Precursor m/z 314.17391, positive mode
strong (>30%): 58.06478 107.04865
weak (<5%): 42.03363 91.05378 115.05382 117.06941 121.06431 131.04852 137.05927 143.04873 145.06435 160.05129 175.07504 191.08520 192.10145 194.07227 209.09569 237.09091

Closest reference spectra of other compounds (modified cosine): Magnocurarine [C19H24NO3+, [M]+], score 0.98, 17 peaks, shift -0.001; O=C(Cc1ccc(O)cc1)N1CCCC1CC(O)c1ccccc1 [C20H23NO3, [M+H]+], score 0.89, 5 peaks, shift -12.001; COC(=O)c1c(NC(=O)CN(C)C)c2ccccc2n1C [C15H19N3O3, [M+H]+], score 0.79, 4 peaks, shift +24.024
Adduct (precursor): [M]+
Based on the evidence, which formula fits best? C19H24NO3+
Substructure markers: 121.06431 = methoxybenzyl, 107.04865 = hydroxybenzyl, 58.06478 = dimethyliminium
Which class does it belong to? Organoheterocyclic compounds > Isoquinolines and derivatives
NP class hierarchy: Alkaloids / Tyrosine alkaloids
Propose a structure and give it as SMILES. COc1cc2c(cc1O)CC[N+](C)(C)C2Cc1ccc(O)cc1
Compound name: Lotusine
In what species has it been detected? Nelumbo nucifera, Magnolia officinalis
Instrument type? Orbitrap ID-X
CE: 60% (normalized)
